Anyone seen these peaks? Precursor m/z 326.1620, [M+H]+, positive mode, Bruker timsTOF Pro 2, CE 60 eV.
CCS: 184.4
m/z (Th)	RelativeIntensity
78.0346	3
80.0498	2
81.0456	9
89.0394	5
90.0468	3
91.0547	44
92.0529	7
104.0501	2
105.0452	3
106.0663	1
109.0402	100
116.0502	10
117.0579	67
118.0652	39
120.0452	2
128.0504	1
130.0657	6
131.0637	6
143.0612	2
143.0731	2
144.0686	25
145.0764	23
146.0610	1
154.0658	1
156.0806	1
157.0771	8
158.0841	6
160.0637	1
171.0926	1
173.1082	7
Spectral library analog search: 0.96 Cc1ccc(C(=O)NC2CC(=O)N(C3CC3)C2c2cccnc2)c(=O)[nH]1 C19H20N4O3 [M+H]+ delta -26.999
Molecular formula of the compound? C17H19N5O2
Annotate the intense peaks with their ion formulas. 118.0652 C8H8N+, 117.0579 C8H7N+, 109.0402 C5H5N2O+
Which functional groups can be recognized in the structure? amide; lactam; pyridine; imidazole
Give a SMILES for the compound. Cn1cnc(C(=O)NC2CC(=O)N(C3CC3)C2c2cccnc2)c1
